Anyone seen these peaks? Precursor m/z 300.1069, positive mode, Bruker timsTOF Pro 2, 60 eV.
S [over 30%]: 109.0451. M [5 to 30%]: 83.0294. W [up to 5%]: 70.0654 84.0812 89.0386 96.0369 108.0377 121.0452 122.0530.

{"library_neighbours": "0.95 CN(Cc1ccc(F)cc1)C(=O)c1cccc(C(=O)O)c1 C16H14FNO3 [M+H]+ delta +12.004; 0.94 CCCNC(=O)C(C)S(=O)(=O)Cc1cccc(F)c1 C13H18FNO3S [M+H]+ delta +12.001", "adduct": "[M+H]+", "neutral_mass": "299.0991", "formula": "C14H18FNO3S", "precursor_ion": "C14H19FNO3S+", "fragments": "109.0451 C7H6F+", "diagnostic_ions": "109.0451 = fluorobenzyl", "smiles": "CC1(C)CN(C(=O)Cc2ccccc2F)CCS1(=O)=O"}
